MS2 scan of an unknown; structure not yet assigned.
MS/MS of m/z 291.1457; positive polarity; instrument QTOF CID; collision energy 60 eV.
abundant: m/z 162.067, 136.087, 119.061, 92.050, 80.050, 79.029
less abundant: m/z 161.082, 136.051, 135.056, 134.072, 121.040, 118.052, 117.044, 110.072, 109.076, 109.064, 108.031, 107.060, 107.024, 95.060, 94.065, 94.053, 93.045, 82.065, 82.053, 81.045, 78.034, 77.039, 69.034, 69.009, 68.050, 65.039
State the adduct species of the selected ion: [M+H]+. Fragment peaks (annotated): 162.067 C8H8N3O+; 136.087 C7H10N3+; 119.061 C7H7N2+; 80.050 C5H6N+; 79.029 C4H3N2+. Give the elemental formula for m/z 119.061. C7H7N2+. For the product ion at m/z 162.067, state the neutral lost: C6H11NO2. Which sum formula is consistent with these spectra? C14H18N4O3. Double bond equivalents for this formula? 8. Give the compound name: 2-{[(6-cyclopropylpyridazin-3-yl)carbamoyl]amino}ethyl cyclopropanecarboxylate. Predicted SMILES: O=C(NCCOC(=O)C1CC1)Nc1ccc(C2CC2)nn1.
